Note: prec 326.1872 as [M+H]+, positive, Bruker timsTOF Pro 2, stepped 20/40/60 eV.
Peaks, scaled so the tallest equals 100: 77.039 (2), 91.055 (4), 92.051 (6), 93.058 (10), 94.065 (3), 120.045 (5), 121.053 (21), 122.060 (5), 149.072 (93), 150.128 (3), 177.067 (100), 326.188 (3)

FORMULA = C19H23N3O2
SMILES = CC(C)(CNC(=O)Cn1nc(C2CC2)ccc1=O)c1ccccc1
